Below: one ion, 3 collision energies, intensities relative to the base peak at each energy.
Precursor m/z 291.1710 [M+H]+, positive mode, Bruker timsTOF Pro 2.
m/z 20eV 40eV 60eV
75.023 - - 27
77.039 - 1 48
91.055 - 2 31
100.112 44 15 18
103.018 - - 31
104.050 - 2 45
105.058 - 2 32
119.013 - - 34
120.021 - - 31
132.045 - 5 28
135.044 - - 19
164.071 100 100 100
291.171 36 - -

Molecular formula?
C16H22N2O3
State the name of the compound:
methyl 4-{[2-(azepan-1-yl)-2-oxoethyl]amino}benzoate
Resolved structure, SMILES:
COC(=O)c1ccc(NCC(=O)N2CCCCCC2)cc1
